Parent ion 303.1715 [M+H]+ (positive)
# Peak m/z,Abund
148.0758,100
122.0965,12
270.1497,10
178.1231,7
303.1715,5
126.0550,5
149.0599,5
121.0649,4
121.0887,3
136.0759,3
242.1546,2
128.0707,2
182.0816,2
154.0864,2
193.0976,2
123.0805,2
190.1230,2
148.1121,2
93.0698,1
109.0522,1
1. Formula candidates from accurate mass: C12H25F3N2OS (+0.8 ppm), C16H27ClO3 (-2.1 ppm), C8H24FN6O3P (+3.5 ppm), C17H22N2O3 (+3.9 ppm); 11 CHNOPSFCl formulas within 5 ppm
2. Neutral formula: C17H22N2O3
3. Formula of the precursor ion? C17H23N2O3+
4. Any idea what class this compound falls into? Organooxygen compounds / Carbonyl compounds
5. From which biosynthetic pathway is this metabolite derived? Polyketides; Linear polyketides
6. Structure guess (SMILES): CC(C=CC(=O)NO)=CC(C)C(=O)c1ccc(N(C)C)cc1
7. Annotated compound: trichostatin A
8. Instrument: Orbitrap ID-X
9. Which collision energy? NCE 20
